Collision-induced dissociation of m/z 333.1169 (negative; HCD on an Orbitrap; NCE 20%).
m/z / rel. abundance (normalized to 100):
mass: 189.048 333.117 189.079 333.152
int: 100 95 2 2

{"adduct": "[M-H]-", "candidate_formulas": "C11H22N6O2S2 (-1.2 ppm), C16H24F2OS2 (+1.5 ppm), C9H16F2N10S (-1.9 ppm), C19H18N4S (-3.1 ppm); 36 CHNOPSFCl formulas within 5 ppm", "formula": "C19H18N4S", "smiles": "n1c2c(cc(C#N)c1SCc1nc3ccc(C)cc3[nH]1)CCCC2", "name": "2-{[(5-methyl-1H-benzimidazol-2-yl)methyl]sulfanyl}-5,6,7,8-tetrahydro-3-quinolinecarbonitrile"}
